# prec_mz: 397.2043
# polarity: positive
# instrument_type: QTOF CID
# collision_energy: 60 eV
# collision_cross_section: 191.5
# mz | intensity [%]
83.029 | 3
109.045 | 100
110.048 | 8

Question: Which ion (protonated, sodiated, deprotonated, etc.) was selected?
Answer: [M+H]+
Question: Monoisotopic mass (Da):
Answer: 396.1962
Question: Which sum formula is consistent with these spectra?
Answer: C22H25FN4O2
Question: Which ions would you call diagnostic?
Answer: 109.045 = fluorobenzyl
Question: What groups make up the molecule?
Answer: amide, tertiary amine, benzene ring, pyrazole, aryl fluoride
Question: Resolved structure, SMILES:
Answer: Cc1c(NC(=O)CCN(C)Cc2ccc(F)cc2)c(=O)n(-c2ccccc2)n1C
